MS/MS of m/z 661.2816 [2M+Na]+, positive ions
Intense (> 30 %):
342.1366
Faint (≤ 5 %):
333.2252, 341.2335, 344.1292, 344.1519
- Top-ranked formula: C15H21N5OS
- Top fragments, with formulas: 342.1366 C15H21N5NaOS+
- MS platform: Bruker timsTOF Pro 2
- CE: 40 eV
- CCS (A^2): 262.2
